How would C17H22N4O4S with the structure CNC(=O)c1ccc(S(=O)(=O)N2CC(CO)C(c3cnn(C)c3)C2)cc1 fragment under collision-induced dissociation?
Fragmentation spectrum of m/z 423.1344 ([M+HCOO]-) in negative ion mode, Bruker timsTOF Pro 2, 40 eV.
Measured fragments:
92.0500 2 C6H6N-
134.0600 2 C8H8NO-
149.0718 15 C8H9N2O-
150.0555 4
156.0125 5 C6H6NO2S-
198.0229 7 C8H8NO3S-
213.0342 100 C8H9N2O3S-
225.0337 4 C9H9N2O3S-
347.1200 3 C16H19N4O3S-
377.1292 6 C17H21N4O4S-
CCS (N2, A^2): 185.7
